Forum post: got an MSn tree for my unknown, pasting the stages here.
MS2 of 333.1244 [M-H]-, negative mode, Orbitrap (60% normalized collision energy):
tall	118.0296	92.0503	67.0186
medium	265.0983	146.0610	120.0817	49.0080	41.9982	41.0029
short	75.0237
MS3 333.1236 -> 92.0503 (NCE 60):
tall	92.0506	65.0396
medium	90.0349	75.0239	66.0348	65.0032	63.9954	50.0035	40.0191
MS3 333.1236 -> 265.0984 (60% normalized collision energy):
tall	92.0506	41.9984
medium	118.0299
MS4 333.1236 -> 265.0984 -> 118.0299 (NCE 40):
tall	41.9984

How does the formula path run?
C20H17N2O3- -(C14H11NO3)-> C6H6N-
C20H17N2O3- -(C4H4O)-> C16H13N2O2- -(C9H9NO)-> C7H4NO-
{"formula": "C20H18N2O3", "smiles": "Cc1cc(C)cc(NC(=O)c2ccc(NC(=O)c3ccco3)cc2)c1"}
